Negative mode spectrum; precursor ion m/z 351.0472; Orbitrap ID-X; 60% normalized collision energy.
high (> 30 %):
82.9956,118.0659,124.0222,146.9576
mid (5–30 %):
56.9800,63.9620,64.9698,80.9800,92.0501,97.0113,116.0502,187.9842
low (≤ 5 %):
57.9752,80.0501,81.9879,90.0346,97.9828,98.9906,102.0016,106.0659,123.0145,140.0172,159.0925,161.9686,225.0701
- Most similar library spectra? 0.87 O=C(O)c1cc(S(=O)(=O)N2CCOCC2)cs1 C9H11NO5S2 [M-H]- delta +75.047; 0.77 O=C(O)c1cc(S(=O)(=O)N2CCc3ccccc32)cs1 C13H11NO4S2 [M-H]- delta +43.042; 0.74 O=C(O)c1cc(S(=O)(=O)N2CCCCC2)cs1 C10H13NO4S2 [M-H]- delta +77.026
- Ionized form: [M-H]-
- Formulas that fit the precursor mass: C13H18FO6PS (-0.3 ppm), C15H16N2O4S2 (-1.9 ppm), C15H10F6O3 (+3.0 ppm), C20H14Cl2N2 (+3.0 ppm), C9H12F4N2O8 (+4.3 ppm); 71 CHNOPSFCl formulas within 5 ppm
- Formula: C15H16N2O4S2
- The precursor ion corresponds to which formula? C15H15N2O4S2-
- Fragment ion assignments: 187.9842 C6H6NO2S2-, 146.9576 C4H3O2S2-, 118.0659 C8H8N-, 116.0502 C8H6N-, 92.0501 C6H6N-, 82.9956 C4H3S-, 64.9698 HO2S-, 63.9620 O2S-
- Report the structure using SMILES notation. O=C(O)c1cc(S(=O)(=O)N2CCN(c3ccccc3)CC2)cs1
